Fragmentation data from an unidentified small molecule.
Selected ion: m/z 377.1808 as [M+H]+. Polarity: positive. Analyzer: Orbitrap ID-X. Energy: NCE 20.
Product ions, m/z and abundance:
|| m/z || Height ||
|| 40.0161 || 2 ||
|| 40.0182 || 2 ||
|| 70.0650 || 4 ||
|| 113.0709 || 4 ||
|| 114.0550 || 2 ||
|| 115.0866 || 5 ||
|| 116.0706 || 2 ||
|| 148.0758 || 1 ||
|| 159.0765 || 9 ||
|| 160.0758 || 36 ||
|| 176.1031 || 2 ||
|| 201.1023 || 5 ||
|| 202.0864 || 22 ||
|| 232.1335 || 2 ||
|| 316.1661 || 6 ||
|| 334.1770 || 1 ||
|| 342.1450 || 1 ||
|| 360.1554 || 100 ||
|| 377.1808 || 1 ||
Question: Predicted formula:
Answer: C18H24N4O5
Question: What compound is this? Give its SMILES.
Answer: COc1cccc2ccn(CCC(=O)NC(CCCNC(N)=O)C(=O)O)c12
